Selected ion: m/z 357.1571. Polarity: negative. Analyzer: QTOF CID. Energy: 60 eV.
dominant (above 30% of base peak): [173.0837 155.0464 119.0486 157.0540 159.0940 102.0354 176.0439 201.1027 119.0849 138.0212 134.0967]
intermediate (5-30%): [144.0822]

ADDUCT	[M-H]-
FORMULA	C18H22N4O4
FRAGMENTS	201.1027 C12H13N2O-; 159.0940 C10H11N2-; 155.0464 C6H7N2O3-; 138.0212 C6H4NO3-
GROUPS	amide, alcohol, benzene ring, pyrrolidine, pyrazole
SMILES	CC(C)c1cccc(-n2cc(O)c(C(=O)N3CCC(O)(C(N)=O)C3)n2)c1
